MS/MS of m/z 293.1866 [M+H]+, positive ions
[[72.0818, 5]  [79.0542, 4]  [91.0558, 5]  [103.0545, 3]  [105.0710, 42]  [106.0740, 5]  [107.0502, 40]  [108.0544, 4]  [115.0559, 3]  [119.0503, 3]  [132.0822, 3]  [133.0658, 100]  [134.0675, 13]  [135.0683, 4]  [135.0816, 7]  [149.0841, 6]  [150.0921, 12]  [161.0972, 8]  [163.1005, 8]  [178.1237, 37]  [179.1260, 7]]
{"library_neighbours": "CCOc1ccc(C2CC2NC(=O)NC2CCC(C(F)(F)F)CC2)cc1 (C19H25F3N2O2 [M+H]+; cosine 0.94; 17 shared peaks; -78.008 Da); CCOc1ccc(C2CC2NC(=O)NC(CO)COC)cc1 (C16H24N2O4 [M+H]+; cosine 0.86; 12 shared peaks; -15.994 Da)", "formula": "C16H24N2O3", "fragments": "178.1237 C11H16NO+, 163.1005 C10H13NO+, 161.0972 C11H13O+, 150.0921 C9H12NO+, 135.0816 C9H11O+, 133.0658 C9H9O+, 107.0502 C7H7O+, 105.0710 C8H9+", "diagnostic_ions": "91.0558 = benzyl/tropylium", "smiles": "CCOc1ccc(C2CC2NC(=O)NCC(O)CC)cc1", "instrument": "Bruker timsTOF Pro 2", "collision_energy": "40 eV", "ccs": "176.2"}
